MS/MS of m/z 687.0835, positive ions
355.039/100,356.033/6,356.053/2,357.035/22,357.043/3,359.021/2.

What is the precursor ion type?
[2M+Na]+
Empirical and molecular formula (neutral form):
C14H17ClO5S
Instrument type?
Bruker timsTOF Pro 2
CE:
20/40/60 eV combined
Collision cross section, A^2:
254.6
